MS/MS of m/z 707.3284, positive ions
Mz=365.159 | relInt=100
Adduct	[2M+Na]+
Formula	C18H22N4O3
Precursor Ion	C36H44N8NaO6+
Fragments	365.159 C18H22N4NaO3+
Instrument	Bruker timsTOF Pro 2
Collision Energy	60 eV
Ccs	263.4
